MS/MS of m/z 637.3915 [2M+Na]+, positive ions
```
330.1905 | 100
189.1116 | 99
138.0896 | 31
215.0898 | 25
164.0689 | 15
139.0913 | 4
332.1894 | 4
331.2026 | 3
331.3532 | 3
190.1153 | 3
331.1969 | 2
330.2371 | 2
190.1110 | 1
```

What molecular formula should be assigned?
C15H25N5O2
Fragment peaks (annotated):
330.1905 C15H25N5NaO2+; 215.0898 C9H12N4NaO+; 189.1116 C8H14N4Na+; 164.0689 C7H11NNaO2+; 138.0896 C6H13NNaO+
Annotated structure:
Cc1cc(CNC(=O)NCCC2(O)CCC2)nc(N(C)C)n1
Which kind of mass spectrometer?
Bruker timsTOF Pro 2
Collision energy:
60 eV
CCS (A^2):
250.2
